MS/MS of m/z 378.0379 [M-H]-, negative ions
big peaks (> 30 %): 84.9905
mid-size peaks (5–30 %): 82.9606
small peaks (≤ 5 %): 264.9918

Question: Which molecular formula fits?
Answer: C13H12F3N3O5S
Question: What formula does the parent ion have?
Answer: C13H11F3N3O5S-
Question: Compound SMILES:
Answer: CCOC(=O)c1cc(NS(=O)(=O)c2ccccc2OC(F)(F)F)[nH]n1
Question: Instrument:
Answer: Bruker timsTOF Pro 2
Question: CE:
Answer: 60 eV
Question: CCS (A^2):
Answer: 178.4
